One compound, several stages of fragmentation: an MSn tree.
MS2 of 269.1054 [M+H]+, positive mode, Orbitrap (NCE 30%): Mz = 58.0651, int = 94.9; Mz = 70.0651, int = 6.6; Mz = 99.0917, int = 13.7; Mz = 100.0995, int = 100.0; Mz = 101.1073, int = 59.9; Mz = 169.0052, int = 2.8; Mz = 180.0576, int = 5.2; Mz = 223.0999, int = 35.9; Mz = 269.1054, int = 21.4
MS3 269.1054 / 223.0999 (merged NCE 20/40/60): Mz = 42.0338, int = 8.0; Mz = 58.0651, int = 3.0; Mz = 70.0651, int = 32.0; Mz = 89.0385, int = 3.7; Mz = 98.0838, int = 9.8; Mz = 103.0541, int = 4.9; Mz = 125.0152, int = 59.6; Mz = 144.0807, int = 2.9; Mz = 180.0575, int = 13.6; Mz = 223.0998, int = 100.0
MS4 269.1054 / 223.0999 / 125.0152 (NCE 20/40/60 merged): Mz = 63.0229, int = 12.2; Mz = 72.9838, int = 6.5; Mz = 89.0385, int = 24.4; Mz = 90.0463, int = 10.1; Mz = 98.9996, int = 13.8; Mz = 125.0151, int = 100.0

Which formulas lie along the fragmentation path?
C13H18ClN2O2+, minus CH2O2 gives C12H16ClN2+, minus C5H10N2 gives C7H6Cl+
Formula: C13H17ClN2O2
Smiles: CN1CCN(C(C(=O)O)c2cccc(Cl)c2)CC1
